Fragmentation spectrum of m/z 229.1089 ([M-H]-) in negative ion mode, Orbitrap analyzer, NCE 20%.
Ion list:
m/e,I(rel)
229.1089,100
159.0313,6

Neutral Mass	230.1168
Candidate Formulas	C12H22S2 (-0.5 ppm), C12H14N4O (-2.5 ppm), C7H14F4N4 (+3.1 ppm), C11H18O5 (+3.3 ppm)
Formula	C12H14N4O
Fragments	159.0313 C7H3N4O-
Class	Organoheterocyclic compounds > Imidazopyrazines
Smiles	C#Cc1cnc2[nH]c(=O)n(C(CC)CC)c2n1
Name	Tirasemtiv
